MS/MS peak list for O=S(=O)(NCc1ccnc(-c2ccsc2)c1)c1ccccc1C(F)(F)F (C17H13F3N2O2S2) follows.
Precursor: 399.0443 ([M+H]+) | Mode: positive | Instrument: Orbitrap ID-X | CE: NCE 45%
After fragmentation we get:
{"moz": [161.0293, 162.0371, 189.0480, 190.0557],
 "ab": [0.06, 0.03, 1.00, 0.07],
 "annotation": ["C9H7NS+", "C9H8NS+", "C10H9N2S+", "C10H10N2S+"]}
